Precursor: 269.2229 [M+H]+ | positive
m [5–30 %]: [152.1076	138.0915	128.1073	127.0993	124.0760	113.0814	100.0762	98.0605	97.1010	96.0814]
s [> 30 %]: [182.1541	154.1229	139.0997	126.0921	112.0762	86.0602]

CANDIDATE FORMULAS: C15H28N2O2 (+2.0 ppm), C8H25FN8O (+7.8 ppm)
FORMULA: C15H28N2O2
FRAGMENTS: 154.1229 C9H16NO+; 126.0921 C7H12NO+; 112.0762 C6H10NO+
RDBE: 3
SMILES: CC(CN1CCOCC1)NC(=O)C(C)(C)C1CCC1
INSTRUMENT: Bruker timsTOF Pro 2
COLLISION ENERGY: 60 eV
CCS: 165.5
